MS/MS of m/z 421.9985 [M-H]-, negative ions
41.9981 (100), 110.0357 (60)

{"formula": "C17H12Cl3N5O2", "precursor_ion": "C17H11Cl3N5O2-", "fragments": "110.0357 C4H4N3O-; 41.9981 CNO-", "smiles": "NC(=O)c1nnn(Cc2cc(Cl)c(C(=O)c3ccc(Cl)cc3)c(Cl)c2)c1N", "name": "Carboxyamidotriazole", "instrument": "Orbitrap ID-X", "collision_energy": "60% (normalized)"}
